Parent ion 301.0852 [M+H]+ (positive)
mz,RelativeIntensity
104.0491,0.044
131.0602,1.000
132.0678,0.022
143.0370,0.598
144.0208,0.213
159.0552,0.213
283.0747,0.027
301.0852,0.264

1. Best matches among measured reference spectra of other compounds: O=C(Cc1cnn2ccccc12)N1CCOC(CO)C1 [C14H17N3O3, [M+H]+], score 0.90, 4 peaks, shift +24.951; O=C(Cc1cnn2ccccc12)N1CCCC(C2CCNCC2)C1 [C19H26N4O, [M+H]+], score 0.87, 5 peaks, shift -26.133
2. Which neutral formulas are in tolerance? C15H13ClN4O (+0.4 ppm), C20H12O3 (-2.4 ppm), C7H11F3N6O4 (-4.9 ppm), C14H17ClO5 (+4.9 ppm); 27 CHNOPSFCl formulas within 5 ppm
3. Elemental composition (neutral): C15H13ClN4O
4. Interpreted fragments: 159.0552 C9H7N2O+, 143.0370 C6H8ClN2+, 131.0602 C8H7N2+
5. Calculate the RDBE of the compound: 11
6. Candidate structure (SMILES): O=C(Cc1c[nH]c2ncccc12)NCc1cc(Cl)ccn1
7. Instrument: Orbitrap ID-X
8. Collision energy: stepped or merged NCE 20/30/60
